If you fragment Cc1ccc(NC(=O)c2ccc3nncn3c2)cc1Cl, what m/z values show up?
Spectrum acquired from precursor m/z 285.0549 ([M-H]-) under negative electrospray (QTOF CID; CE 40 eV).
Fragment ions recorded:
Intense (above 30% of base peak): [118.041]
Moderate (5-30%): [91.031]
